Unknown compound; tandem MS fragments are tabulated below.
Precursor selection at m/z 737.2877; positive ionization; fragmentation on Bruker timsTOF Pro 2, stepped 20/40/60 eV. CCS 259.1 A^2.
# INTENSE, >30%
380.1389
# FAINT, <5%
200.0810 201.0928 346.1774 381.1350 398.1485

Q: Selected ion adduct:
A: [2M+Na]+
Q: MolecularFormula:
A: C19H20FN3O3
Q: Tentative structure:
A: O=C(O)c1cn[nH]c1C1CCCCN1C(=O)CC=Cc1ccc(F)cc1
